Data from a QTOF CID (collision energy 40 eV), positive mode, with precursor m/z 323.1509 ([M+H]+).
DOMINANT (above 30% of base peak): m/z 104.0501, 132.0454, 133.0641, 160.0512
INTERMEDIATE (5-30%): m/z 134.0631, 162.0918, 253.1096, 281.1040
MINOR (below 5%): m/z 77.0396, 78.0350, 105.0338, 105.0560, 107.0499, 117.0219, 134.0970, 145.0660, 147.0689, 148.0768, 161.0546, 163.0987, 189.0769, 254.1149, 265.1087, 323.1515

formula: C18H18N4O2
name: 2,7-dimethyl-4-(1-methyl-1H-1,2,3-benzotriazole-5-carbonyl)-3,4-dihydro-2H-1,4-benzoxazine
smiles: Cc1ccc2c(c1)OC(C)CN2C(=O)c1ccc2c(c1)nnn2C
